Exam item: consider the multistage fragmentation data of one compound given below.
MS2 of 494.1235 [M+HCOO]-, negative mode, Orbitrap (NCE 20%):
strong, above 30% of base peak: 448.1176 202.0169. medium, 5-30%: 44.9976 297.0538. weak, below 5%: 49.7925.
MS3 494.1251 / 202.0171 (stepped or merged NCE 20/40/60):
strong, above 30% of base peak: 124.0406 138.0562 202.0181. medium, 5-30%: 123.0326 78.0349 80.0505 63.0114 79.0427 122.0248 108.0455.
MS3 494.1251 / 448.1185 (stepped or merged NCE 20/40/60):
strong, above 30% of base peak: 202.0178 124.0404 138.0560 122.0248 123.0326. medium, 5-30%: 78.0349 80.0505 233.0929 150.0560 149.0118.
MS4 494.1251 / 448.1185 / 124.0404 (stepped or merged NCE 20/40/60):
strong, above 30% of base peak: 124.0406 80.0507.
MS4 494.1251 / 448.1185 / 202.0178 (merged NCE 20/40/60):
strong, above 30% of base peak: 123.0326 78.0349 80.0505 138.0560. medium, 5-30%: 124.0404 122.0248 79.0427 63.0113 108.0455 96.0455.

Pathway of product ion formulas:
C21H24N3O9S-, minus C14H16N2O5 gives C7H8NO4S-
C21H24N3O9S-, minus CH2O2 gives C20H22N3O7S-, minus C14H16N2O5S gives C6H6NO2-
C21H24N3O9S-, minus CH2O2 gives C20H22N3O7S-, minus C13H14N2O3 gives C7H8NO4S-
Which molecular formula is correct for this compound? C20H23N3O7S
Which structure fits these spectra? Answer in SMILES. COC(=O)c1cc(S(=O)(=O)N2CCCC2C(=O)Nc2ccc3c(c2)OCCO3)cn1C
